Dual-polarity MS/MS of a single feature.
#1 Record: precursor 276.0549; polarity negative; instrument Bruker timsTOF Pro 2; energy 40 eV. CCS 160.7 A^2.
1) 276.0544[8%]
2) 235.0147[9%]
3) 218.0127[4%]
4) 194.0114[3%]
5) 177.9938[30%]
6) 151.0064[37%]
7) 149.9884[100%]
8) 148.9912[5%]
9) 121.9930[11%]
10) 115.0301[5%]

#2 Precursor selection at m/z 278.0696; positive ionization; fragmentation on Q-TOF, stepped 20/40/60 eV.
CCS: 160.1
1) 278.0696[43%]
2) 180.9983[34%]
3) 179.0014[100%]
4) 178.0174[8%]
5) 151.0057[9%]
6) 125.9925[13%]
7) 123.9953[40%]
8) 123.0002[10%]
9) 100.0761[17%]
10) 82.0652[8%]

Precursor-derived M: 277.0622 from 276.0549 as [M-H]-, 277.0623 from 278.0696 as [M+H]+.
1. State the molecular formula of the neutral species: C13H12ClN3O2
2. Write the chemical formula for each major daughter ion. from the [M-H]- precursor, 235.0147 C10H6ClN3O2-, 177.9938 C8H3ClN2O-, 151.0064 C7H4ClN2-, 148.9912 C7H2ClN2-, 115.0301 C7H3N2-
3. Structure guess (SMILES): n1[nH]c2ccc(Cl)cc2c1C(=O)N1C2COCC1C2
